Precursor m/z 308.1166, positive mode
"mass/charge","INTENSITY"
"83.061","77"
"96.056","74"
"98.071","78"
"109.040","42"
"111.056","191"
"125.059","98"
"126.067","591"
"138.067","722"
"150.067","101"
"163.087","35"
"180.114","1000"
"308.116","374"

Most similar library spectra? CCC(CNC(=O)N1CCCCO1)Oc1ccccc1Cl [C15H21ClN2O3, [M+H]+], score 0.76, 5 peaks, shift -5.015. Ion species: [M+H]+. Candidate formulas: C15H18ClN3O2 (+1.9 ppm), C13H17N5O2S (-3.2 ppm), C11H11F2N9 (-4.0 ppm), C10H18ClF4N3O (+6.1 ppm); 42 CHNOPSFCl formulas within 10 ppm. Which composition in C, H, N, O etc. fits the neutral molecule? C15H18ClN3O2. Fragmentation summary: 180.114 C9H14N3O+; 138.067 C6H8N3O+; 126.067 C5H8N3O+. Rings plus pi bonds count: 8. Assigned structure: CCC(CNc1nccn(C)c1=O)Oc1ccccc1Cl. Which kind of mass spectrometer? Bruker timsTOF Pro 2. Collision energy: 20/40/60 eV combined. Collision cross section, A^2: 167.6.
